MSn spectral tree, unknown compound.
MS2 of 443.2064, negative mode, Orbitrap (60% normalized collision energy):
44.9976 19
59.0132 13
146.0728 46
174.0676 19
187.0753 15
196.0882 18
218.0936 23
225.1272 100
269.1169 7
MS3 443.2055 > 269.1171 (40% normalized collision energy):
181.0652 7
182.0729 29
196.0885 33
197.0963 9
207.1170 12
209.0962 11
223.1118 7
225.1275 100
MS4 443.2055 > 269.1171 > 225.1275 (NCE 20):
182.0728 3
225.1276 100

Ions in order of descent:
C25H31O7- -(C8H14O4)-> C17H17O3- -(CO2)-> C16H17O-
adduct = [M+HCOO]-
formula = C24H30O5
class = Fatty alcohols
name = beraprost
smiles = CC#CCC(C)C(O)C=CC1C(O)CC2Oc3c(CCCC(=O)O)cccc3C21
